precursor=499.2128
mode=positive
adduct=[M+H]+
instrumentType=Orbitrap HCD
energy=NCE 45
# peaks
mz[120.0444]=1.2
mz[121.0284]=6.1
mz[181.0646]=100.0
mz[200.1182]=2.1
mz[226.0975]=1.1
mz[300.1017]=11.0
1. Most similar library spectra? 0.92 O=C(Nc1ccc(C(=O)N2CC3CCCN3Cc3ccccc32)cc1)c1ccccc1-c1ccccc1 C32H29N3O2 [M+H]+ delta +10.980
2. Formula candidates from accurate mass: C15H29F6N8O2P (0.0 ppm), C32H26N4O2 (-0.1 ppm), C22H38ClF2N2O2PS (+1.4 ppm); 158 CHNOPSFCl formulas within 5 ppm
3. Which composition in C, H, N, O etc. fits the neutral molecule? C32H26N4O2
4. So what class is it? Anilides
5. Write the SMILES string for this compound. Cc1nc2c([nH]1)CCN(C(=O)c1ccc(NC(=O)c3ccccc3-c3ccccc3)cc1)c1ccccc1-2
6. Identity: Conivaptan
